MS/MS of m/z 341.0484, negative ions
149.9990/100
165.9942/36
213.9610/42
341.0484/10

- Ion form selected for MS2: [M-H]-
- From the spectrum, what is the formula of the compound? C13H15ClN4O3S
- Which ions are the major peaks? 213.9610 C7H3ClN2O2S-
- What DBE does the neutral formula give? 8
- Best-matching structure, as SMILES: CC(=O)NC1CCN(S(=O)(=O)c2c[nH]c3ncc(Cl)cc23)C1
- Instrument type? Bruker timsTOF Pro 2
- Which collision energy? 40 eV
- Collision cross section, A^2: 166.7
